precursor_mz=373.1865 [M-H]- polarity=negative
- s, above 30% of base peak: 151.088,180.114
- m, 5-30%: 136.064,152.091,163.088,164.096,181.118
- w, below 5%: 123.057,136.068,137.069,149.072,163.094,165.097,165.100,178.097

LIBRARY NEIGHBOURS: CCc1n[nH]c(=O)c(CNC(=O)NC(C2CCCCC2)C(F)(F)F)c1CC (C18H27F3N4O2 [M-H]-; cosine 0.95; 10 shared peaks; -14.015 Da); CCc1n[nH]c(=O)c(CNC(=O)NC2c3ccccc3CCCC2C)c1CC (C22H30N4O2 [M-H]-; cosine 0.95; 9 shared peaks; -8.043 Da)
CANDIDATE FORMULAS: C16H32F2O5S (-0.2 ppm), C12H31FN6O2S2 (+1.0 ppm), C17H25F3N4O2 (+2.2 ppm), C13H32Cl2N6O2 (-7.0 ppm); 66 CHNOPSFCl formulas within 10 ppm
FORMULA: C17H25F3N4O2
RDBE: 6
SMILES: C(C)c1c(CC)n[nH]c(=O)c1CNC(=O)NC1CCC(C(F)(F)F)CC1
INSTRUMENT: Bruker timsTOF Pro 2
COLLISION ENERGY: 60 eV
CCS: 188.2
